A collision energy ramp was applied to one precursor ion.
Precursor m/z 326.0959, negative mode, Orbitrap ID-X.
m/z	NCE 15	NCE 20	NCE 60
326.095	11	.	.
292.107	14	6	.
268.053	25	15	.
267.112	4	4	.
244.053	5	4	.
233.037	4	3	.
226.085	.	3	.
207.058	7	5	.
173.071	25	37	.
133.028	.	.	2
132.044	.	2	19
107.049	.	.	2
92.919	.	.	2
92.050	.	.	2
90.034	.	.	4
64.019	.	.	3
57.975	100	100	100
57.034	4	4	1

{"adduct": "[M-H]-", "fragments": "173.071 C10H9N2O-, 57.975 CNS-", "formula": "C17H17N3O2S", "smiles": "CC1=C(C(=O)Nc2ccccc2)C(c2ccc(C)o2)NC(=S)N1"}
